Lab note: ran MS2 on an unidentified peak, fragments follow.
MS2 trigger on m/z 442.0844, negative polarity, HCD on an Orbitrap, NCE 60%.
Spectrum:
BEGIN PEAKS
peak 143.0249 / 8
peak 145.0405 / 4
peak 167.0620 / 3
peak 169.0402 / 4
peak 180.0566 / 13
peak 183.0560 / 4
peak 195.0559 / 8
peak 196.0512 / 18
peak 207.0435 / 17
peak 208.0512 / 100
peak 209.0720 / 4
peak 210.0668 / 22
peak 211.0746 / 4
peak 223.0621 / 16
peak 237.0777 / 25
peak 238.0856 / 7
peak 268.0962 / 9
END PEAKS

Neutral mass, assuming [M-H]-: 442.0844 + 1.0073 = 443.0917 Da.
Of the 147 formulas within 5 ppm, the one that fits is C21H19Cl2N5O2 (+0.2 ppm, RDBE 14).
The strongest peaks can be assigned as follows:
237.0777 C13H9N4O-, loss of C8H9Cl2NO
223.0621 C12H7N4O-, loss of C9H11Cl2NO
210.0668 C12H8N3O-, loss of C9H10Cl2N2O
208.0512 C12H6N3O-, loss of C9H12Cl2N2O
183.0560 C11H7N2O-, loss of C10H11Cl2N3O
Proposed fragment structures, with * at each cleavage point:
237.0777 *Cn1cc(C=Cc2n[nH]c3ccc(O*)cc23)cn1
223.0621 *Oc1ccc2[nH]nc(C=Cc3cnn(*)c3)c2c1
183.0560 *C=Cc1n[nH]c2ccc(OC(*)C)cc12
Class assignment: Organoheterocyclic compounds > Benzopyrazoles > Indazoles
The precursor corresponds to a C21H19Cl2N5O2 species with structure CC(Oc1ccc2[nH]nc(C=Cc3cnn(CCO)c3)c2c1)c1c(Cl)cncc1Cl.
